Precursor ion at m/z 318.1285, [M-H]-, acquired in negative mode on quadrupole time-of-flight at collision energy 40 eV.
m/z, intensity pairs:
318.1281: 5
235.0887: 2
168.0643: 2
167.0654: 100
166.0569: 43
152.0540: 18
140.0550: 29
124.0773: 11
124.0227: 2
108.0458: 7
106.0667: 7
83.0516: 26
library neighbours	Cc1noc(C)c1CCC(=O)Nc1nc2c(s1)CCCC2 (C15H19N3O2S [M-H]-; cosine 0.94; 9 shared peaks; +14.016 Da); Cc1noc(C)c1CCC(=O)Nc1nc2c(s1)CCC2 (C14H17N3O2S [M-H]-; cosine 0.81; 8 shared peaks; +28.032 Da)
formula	C16H21N3O2S
fragments	167.0654 C8H11N2S-, 166.0569 C8H10N2S-, 140.0550 C7H10NS-
groups	amide, thiazole
smiles	Cc1noc(C)c1CCC(=O)Nc1nc2c(s1)CC(C)CC2
